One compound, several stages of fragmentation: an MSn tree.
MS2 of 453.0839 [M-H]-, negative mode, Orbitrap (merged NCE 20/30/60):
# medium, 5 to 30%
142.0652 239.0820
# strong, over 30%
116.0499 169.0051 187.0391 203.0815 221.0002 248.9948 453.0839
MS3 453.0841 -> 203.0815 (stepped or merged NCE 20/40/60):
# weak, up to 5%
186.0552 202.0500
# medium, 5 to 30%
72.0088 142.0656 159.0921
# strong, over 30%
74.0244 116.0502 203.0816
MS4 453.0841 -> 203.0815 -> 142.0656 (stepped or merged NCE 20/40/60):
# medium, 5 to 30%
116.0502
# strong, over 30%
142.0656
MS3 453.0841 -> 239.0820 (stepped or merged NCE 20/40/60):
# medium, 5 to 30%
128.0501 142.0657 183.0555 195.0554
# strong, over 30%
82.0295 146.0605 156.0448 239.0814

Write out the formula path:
C23H18ClN2O6- -(C12H7ClO4)-> C11H11N2O2- -(CH3NO2)-> C10H8N-
- Formula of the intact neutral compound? C23H19ClN2O6
- What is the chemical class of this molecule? Organic acids and derivatives / Carboxylic acids and derivatives
- Candidate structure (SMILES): Cc1c(CC(=O)NC(Cc2c[nH]c3ccccc23)C(=O)O)c(=O)oc2cc(O)c(Cl)cc12
